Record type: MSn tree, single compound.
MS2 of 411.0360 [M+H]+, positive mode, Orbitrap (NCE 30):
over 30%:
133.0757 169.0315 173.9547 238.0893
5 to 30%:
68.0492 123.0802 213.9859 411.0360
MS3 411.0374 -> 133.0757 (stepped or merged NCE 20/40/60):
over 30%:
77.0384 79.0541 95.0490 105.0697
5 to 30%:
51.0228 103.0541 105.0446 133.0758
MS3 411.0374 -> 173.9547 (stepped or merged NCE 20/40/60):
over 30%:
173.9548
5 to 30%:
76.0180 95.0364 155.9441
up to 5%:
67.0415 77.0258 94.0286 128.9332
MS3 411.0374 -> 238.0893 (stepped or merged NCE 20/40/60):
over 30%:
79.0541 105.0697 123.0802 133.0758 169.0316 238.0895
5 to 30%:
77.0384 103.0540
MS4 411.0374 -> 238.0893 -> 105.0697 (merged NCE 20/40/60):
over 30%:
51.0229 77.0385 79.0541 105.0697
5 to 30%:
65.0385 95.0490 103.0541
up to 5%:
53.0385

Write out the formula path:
C17H20BrN2O3S+ -(C9H11BrO3S)-> C8H9N2+
C17H20BrN2O3S+ -(C12H15NO2S)-> C5H5BrNO+
C17H20BrN2O3S+ -(C5H4BrNO)-> C12H16NO2S+ -(C4H7NO2S)-> C8H9+
Formula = C17H19BrN2O3S
Smiles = Cc1ccc(S(=O)(=O)N2CCC(Oc3ncccc3Br)C2)cc1C
